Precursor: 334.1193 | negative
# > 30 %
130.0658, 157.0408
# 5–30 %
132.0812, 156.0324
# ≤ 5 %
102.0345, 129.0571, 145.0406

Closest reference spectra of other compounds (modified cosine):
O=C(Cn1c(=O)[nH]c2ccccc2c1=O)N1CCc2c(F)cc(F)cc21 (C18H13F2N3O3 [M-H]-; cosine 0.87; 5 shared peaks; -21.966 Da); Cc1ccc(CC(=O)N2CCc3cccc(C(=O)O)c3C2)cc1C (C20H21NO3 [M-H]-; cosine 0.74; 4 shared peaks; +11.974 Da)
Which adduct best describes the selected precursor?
[M-H]-
Which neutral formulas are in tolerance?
C19H17N3O3 (-1.2 ppm), C14H26ClN3S2 (+2.7 ppm), C13H19F2N3O5 (-8.1 ppm); 60 CHNOPSFCl formulas within 10 ppm
Identify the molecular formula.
C19H17N3O3
Exercise: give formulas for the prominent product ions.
157.0408 C9H5N2O-; 156.0324 C9H4N2O-; 145.0406 C8H5N2O-; 132.0812 C9H10N-; 130.0658 C9H8N-
Identify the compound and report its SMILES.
Cc1cccc2c1CCN2C(=O)Cn1c(=O)[nH]c2ccccc2c1=O
MS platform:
Bruker timsTOF Pro 2
Collision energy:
60 eV
CCS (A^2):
191.1
